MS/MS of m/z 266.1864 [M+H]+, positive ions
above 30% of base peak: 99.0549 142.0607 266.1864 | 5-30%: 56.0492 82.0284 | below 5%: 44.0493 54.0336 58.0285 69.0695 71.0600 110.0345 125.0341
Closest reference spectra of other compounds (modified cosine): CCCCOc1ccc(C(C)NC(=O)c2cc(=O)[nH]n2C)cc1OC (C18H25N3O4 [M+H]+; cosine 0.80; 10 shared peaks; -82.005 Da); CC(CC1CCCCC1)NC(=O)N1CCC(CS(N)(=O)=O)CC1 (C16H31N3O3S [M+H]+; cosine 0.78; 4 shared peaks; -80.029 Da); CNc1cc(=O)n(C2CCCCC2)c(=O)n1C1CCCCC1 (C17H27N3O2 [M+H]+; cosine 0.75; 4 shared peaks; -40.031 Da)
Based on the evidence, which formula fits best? C14H23N3O2
Deduce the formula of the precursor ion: C14H24N3O2+
2D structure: CCC(NC(=O)c1cc(=O)[nH]n1C)C1CCCCC1
MS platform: Orbitrap ID-X
Energy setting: merged NCE 20/45/60
